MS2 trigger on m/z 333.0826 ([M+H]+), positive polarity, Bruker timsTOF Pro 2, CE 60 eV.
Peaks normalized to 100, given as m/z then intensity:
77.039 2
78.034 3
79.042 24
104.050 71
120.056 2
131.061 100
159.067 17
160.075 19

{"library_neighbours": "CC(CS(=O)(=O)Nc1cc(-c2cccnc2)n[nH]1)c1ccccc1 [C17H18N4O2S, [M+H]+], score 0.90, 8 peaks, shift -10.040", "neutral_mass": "332.0743", "formula": "C15H13FN4O2S", "rdbe": "11", "smiles": "Cc1ccc(F)cc1S(=O)(=O)Nc1cc(-c2cccnc2)n[nH]1"}
